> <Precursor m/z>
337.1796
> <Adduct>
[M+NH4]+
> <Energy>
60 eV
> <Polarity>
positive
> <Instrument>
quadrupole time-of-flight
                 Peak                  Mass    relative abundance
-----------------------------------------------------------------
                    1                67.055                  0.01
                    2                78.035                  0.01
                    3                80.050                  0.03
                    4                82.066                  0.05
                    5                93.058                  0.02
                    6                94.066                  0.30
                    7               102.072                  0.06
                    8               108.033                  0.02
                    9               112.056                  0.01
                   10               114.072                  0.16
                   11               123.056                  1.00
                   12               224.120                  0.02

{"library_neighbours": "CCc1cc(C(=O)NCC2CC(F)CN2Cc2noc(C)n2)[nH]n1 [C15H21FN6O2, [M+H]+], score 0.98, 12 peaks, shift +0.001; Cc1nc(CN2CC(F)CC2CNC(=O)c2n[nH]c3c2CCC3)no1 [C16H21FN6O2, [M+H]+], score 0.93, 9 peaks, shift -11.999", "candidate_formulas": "C15H21N5OS (-2.8 ppm), C10H24F2N3O4P (-4.6 ppm), C12H19F6N3 (-8.0 ppm), C10H18F5N5O (+8.2 ppm); 33 CHNOPSFCl formulas within 10 ppm", "formula": "C15H21N5OS", "fragments": "123.056 C6H7N2O+; 94.066 C6H8N+; 82.066 C5H8N+; 80.050 C5H6N+", "groups": "amide, tertiary amine, imidazole, thiazole", "smiles": "CCn1ccnc1CN1CCCN(C(=O)c2cscn2)CC1"}
